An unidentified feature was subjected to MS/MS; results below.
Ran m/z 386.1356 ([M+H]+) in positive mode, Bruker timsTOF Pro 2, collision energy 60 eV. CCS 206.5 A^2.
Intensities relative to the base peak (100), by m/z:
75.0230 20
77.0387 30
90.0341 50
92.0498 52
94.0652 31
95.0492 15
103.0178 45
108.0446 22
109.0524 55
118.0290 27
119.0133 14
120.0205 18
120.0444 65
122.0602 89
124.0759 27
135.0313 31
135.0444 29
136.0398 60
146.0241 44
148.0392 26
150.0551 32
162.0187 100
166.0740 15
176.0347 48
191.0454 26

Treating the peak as [M+H]+ leaves a neutral of 386.1356 - 1.0073 = 385.1283 Da.
118 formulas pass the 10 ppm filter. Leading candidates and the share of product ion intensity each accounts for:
C16H20FN3O7 -0.5 ppm, 100%
C12H19N9O4S +0.7 ppm, 100%
C19H19N3O6 +2.4 ppm, 100%
Coverage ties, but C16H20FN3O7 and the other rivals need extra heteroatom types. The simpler C19H19N3O6 is right (+2.4 ppm; RDBE 12).
Here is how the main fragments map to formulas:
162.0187 C8H4NO3+, loss of C11H16N2O3
136.0398 C7H6NO2+, loss of C12H14N2O4
122.0602 C7H8NO+, loss of C12H12N2O5
120.0444 C7H6NO+, loss of C12H14N2O5
109.0524 C6H7NO+, loss of C13H13N2O5
Our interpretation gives methyl 4-({[2-methoxy-5-(methylcarbamoyl)phenyl]carbamoyl}formamido)benzoate (C19H19N3O6): O(C)c1ccc(C(=O)NC)cc1NC(=O)C(=O)Nc1ccc(C(=O)OC)cc1
